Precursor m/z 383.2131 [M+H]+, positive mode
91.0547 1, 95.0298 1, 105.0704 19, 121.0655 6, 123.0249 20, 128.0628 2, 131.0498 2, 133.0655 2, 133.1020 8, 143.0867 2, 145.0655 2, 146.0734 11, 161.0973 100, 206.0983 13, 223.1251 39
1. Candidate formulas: C23H27FN2O2 (+0.4 ppm), C11H30N10OS2 (+3.3 ppm), C16H24F2N8O (+4.5 ppm), C18H25F3N6 (-9.0 ppm); 56 CHNOPSFCl formulas within 10 ppm
2. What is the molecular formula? C23H27FN2O2
3. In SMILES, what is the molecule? Cc1ccc2c(c1)OCCCC2NC1CCN(C(=O)c2ccccc2F)CC1
4. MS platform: Bruker timsTOF Pro 2
5. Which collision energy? 20/40/60 eV combined
6. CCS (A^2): 189.7
